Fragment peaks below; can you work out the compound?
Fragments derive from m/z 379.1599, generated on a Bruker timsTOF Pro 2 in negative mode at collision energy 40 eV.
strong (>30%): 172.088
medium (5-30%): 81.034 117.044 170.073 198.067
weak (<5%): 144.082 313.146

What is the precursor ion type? [M+HCOO]-
Calc. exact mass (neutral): 334.1605
Identify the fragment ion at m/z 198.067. C11H8N3O-
Which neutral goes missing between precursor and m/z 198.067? C7H13F2NO2
What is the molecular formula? C17H20F2N4O
What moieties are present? amide; benzene ring
Candidate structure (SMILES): O=C(CCc1nncn1-c1ccccc1)NCC1CCC(F)(F)C1
